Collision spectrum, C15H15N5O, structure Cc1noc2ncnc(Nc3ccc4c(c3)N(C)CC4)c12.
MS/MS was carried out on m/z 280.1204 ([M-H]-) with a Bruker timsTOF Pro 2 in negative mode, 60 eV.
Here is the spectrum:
Major (>30%)	168.057 / 179.049 / 195.045 [C11H5N3O-] / 196.052 / 221.048 [C12H5N4O-] / 222.055 [C12H6N4O-] / 223.063 [C12H7N4O-] / 248.058 / 264.090 [C14H10N5O-]
Moderate (5-30%)	106.041 [C5H4N3-] / 141.045 / 155.058 / 156.056 / 180.057 / 193.055 / 205.052 [C12H5N4-]
